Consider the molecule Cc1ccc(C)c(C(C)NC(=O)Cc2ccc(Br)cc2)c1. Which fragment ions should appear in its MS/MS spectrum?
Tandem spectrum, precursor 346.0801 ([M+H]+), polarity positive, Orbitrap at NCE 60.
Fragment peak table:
91.0540 | 0.10
105.0697 | 0.38
115.0541 | 0.04
117.0698 | 0.04
118.0775 | 0.05
131.0854 | 0.24
133.1011 | 1.00
168.9649 | 0.30
